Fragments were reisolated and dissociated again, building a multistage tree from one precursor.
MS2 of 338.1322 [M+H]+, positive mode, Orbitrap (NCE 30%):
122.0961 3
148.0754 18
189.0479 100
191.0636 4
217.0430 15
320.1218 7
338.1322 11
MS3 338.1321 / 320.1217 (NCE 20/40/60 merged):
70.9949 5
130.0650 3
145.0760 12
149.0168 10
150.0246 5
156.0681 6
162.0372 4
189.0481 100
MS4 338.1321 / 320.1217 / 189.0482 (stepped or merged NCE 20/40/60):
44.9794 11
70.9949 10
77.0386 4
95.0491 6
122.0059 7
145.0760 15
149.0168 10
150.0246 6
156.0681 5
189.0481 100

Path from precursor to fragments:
C19H20N3OS+, minus H2O gives C19H18N3S+, minus C9H9N gives C10H9N2S+
Formula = C19H19N3OS
Smiles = c1ccccc1Nc1nc(CC(=O)Nc2cccc(C)c2C)cs1
